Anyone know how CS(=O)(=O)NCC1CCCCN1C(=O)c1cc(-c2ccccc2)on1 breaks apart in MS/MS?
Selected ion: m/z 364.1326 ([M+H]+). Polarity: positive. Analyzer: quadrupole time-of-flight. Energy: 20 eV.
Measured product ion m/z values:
s [30-100%] | 141.1025 [C7H13N2O+],219.0800 [C8H15N2O3S+],269.1287 [C16H17N2O2+],364.1326 [C17H22N3O4S+]
m [5-30%] | 268.1445 [C16H18N3O+],286.1543 [C16H20N3O2+],346.1222 [C17H20N3O3S+]
w [0-5%] | 201.0661 [C11H9N2O2+],221.0777
